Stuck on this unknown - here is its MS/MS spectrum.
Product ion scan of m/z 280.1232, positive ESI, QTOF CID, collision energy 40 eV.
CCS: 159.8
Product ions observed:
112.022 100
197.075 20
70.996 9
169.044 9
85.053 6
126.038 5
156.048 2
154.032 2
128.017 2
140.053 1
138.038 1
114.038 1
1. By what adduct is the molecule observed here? [M+H]+
2. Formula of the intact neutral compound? C12H17N5OS
3. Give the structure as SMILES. Cc1nc(CN2CCOCC2c2ncnn2C)cs1
4. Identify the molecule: 4-[(2-methyl-1,3-thiazol-4-yl)methyl]-3-(1-methyl-1H-1,2,4-triazol-5-yl)morpholine
